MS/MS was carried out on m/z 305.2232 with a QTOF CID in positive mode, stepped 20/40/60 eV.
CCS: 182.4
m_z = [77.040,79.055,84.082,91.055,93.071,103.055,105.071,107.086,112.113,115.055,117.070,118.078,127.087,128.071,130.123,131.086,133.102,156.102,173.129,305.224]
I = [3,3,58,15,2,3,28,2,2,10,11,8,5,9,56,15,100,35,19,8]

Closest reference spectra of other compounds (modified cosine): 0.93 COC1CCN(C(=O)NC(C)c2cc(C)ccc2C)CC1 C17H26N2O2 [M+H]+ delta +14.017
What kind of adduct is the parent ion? [M+H]+
What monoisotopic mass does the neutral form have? 304.2151
What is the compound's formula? C18H28N2O2
Predicted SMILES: CCOC1CCN(C(=O)NC(C)c2cc(C)cc(C)c2)CC1
